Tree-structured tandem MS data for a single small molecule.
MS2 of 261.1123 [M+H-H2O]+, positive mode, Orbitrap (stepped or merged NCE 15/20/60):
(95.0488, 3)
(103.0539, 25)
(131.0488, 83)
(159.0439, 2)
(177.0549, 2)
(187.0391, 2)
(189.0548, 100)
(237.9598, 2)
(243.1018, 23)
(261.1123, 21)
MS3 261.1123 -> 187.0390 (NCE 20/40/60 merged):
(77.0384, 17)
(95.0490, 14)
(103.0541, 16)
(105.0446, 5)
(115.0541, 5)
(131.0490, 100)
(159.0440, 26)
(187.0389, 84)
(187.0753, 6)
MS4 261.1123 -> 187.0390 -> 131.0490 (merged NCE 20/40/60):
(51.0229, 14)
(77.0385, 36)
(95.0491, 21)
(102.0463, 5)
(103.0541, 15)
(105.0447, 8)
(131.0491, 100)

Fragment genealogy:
C15H17O4+ -(C4H10O)-> C11H7O3+ -(C2O2)-> C9H7O+
Give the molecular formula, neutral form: C15H18O5. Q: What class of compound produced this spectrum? Phenylpropanoids and polyketides / Coumarins and derivatives. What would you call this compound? Meranzin. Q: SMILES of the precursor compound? COc1ccc2ccc(=O)oc2c1CC(O)C(C)(C)O.
